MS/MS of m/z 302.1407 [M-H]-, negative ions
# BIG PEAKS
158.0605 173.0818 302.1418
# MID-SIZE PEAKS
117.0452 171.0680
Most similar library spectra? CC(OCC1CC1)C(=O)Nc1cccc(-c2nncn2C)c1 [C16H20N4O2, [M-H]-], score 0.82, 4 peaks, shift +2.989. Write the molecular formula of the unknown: C18H17N5. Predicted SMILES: Cn1cnnc1-c1cccc(NCc2cccc3cc[nH]c23)c1. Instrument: Bruker timsTOF Pro 2. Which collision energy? 20/40/60 eV combined. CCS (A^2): 194.9.
